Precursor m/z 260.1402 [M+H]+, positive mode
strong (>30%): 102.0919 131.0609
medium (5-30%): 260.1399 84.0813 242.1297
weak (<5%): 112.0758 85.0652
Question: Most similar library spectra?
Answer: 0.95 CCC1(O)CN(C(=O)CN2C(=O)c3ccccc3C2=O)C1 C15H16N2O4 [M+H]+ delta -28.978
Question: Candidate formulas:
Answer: C7H17N9S (+0.6 ppm), C14H17N3O2 (+3.3 ppm), C8H19F2N3O4 (-5.6 ppm), C11H21ClF3N (+5.6 ppm), C9H18ClN7 (+6.6 ppm); 13 CHNOPSFCl formulas within 10 ppm
Question: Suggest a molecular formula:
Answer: C14H17N3O2
Question: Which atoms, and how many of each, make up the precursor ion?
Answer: C14H18N3O2+
Question: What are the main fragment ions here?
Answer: 242.1297 C14H16N3O+; 131.0609 C8H7N2+; 102.0919 C5H12NO+; 84.0813 C5H10N+
Question: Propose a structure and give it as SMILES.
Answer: N#Cc1ccc(NCC(=O)N2CCCC2CO)cc1
Question: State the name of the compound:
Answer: 4-({2-[(2R)-2-(hydroxymethyl)pyrrolidin-1-yl]-2-oxoethyl}amino)benzonitrile
Question: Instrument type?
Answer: Bruker timsTOF Pro 2
Question: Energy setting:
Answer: 20 eV
Question: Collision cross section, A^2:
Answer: 165.7
